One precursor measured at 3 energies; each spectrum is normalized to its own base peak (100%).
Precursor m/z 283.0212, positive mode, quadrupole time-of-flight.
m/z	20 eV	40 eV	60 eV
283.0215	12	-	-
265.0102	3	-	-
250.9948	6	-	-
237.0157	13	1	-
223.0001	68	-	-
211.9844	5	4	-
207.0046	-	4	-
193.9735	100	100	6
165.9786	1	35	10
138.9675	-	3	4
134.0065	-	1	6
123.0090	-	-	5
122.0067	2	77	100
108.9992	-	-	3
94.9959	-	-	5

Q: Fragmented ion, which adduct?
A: [M+H]+
Q: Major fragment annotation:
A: 237.0157 C10H9N2OS2+; 223.0001 C9H7N2OS2+; 193.9735 C8H4NOS2+; 165.9786 C7H4NS2+
Q: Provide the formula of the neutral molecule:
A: C11H10N2O3S2
Q: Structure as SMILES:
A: COC(=O)CNC(=O)c1csc(-c2cccs2)n1
Q: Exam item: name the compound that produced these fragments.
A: methyl 2-{[2-(thiophen-2-yl)-1,3-thiazol-4-yl]formamido}acetate
